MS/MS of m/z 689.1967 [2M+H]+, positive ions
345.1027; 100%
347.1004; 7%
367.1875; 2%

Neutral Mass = 344.0943
Formula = C16H16N4O3S
Rdbe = 11
Instrument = Bruker timsTOF Pro 2
Collision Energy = 20 eV
Ccs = 250.1
